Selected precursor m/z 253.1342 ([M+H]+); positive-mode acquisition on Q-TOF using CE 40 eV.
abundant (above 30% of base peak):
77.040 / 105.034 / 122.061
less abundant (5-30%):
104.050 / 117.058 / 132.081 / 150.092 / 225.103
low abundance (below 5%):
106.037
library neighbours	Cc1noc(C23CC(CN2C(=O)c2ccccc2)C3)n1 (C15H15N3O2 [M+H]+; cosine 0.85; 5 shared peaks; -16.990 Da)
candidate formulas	C16H16N2O (+2.6 ppm), C14H21O2P (-3.9 ppm), C6H17FN8S (-4.6 ppm), C15H21ClO (-4.6 ppm); 13 CHNOPSFCl formulas within 10 ppm
formula	C16H16N2O
smiles	O=C(Nc1ccc2c(c1)NCCC2)c1ccccc1
